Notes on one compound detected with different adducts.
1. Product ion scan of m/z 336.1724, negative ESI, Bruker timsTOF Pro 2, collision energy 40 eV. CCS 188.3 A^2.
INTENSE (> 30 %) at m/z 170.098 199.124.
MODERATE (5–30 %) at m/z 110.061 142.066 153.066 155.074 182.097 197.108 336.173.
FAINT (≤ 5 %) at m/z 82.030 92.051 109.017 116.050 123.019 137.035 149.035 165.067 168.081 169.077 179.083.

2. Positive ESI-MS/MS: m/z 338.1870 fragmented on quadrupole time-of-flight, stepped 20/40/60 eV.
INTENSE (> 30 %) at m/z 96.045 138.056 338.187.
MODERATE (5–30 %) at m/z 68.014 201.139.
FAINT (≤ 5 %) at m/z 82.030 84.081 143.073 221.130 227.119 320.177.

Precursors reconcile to 337.1797 from 336.1724 as [M-H]-; 337.1797 from 338.1870 as [M+H]+.
Suggest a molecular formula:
C20H23N3O2
Dominant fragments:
from the [M-H]- precursor, 199.124 C13H15N2-, 197.108 C13H13N2-, 182.097 C13H12N-, 170.098 C12H12N-, 155.074 C11H9N-
Suggested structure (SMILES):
CCc1noc(C)c1C(=O)N1CCC(c2cc3ccccc3[nH]2)CC1
